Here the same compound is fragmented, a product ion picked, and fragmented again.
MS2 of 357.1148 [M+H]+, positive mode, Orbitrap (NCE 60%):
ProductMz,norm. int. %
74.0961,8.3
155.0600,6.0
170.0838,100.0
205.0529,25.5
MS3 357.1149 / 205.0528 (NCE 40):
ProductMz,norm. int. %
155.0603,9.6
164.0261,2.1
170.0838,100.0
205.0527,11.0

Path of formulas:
C15H22ClN4O2S+, minus C4H12N2O2S gives C11H10ClN2+
Provide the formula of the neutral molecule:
C15H21ClN4O2S
Resolved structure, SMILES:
CCN(CC)S(=O)(=O)NC(c1ccc(Cl)cc1)c1nccn1C
